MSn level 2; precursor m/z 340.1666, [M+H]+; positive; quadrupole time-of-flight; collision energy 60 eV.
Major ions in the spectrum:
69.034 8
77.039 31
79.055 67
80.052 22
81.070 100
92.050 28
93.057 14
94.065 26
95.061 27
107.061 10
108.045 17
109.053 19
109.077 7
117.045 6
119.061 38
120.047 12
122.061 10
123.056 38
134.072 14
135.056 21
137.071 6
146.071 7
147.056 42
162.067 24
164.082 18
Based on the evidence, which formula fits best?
C19H21N3O3
Name:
N-{4-[(5-cyclopropyl-1,2,4-oxadiazol-3-yl)methoxy]phenyl}cyclohex-3-ene-1-carboxamide
What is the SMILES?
O=C(Nc1ccc(OCc2noc(C3CC3)n2)cc1)C1CC=CCC1
